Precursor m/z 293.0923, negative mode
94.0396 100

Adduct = [M-H]-
Formula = C12H15ClN6O
Precursor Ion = C12H14ClN6O-
Smiles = CC(C)c1ncc(Cl)c(C(=O)NC(C)c2nc[nH]n2)n1
Instrument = Bruker timsTOF Pro 2
Collision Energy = 40 eV
Ccs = 175.6
